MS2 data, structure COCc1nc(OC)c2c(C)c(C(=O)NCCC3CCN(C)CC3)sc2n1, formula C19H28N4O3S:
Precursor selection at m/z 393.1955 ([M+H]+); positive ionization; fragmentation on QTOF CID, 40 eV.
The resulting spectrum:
126.1281 ... 4.7, 141.1393 ... 3.0, 191.0281 ... 3.8, 193.0430 ... 2.1, 195.0596 ... 2.1, 207.0230 ... 2.2, 208.0305 ... 2.2, 221.0384 ... 14.2, 223.0547 ... 5.1, 251.0491 ... 100.0
393.1979 ... 2.6
Ion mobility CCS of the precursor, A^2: 198.5
